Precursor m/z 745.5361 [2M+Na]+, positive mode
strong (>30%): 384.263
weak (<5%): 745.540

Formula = C21H35N3O2
Instrument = Bruker timsTOF Pro 2
Collision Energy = 20 eV
Ccs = 282.5
